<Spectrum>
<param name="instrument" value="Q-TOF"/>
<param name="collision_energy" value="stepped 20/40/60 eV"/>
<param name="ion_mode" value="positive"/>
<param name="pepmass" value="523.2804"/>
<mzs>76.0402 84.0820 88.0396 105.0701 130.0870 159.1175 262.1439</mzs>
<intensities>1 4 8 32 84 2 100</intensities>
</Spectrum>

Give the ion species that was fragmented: [2M+H]+. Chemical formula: C15H19NO3. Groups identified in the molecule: carboxylic acid; amide; benzene ring. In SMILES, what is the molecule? Cc1ccc(CC(=O)N(CC(=O)O)C2CCC2)cc1.
